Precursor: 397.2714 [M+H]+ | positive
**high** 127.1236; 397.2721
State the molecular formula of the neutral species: C22H32N6O. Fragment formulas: 127.1236 C7H15N2+. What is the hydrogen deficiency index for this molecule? 10. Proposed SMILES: CC1(C)Cc2c(cnn2-c2ccncc2)CN(C(=O)C(C)(C)N2CCNCC2)C1. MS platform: Bruker timsTOF Pro 2. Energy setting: 20 eV. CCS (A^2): 200.1.
